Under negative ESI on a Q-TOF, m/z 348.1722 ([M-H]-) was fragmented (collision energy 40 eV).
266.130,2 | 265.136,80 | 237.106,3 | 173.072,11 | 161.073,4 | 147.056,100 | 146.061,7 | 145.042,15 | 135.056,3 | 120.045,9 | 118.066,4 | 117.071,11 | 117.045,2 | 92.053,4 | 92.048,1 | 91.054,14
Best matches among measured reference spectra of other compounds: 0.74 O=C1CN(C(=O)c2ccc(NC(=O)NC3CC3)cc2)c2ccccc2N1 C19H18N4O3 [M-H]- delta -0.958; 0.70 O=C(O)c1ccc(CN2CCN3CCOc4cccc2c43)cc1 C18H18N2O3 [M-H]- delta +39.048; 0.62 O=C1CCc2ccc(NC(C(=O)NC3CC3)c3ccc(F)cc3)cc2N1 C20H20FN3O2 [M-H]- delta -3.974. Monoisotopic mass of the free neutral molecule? 349.1790. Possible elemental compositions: C14H28F4NO2P (+0.3 ppm), C21H23N3O2 (+1.3 ppm), C12H26F3N3O5 (-8.5 ppm); 39 CHNOPSFCl formulas within 10 ppm. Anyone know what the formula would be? C21H23N3O2. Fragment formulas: 265.136 C17H17N2O-, 173.072 C10H9N2O-, 147.056 C8H7N2O-, 146.061 C9H8NO-, 145.042 C8H5N2O-, 120.045 C7H6NO-, 117.071 C9H9-, 91.054 C7H7-. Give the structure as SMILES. O=C(Nc1cccc(C(=O)N2CC(Cc3ccccc3)C2)c1)NC1CC1.
